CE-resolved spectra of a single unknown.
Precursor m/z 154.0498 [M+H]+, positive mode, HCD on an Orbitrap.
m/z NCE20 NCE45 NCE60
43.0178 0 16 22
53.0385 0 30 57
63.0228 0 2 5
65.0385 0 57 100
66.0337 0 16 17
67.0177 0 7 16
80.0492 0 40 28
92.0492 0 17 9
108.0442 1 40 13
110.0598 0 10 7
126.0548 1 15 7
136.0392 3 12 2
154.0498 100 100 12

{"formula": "C7H7NO3", "smiles": "Cc1cc(=O)[nH]cc1C(=O)O"}
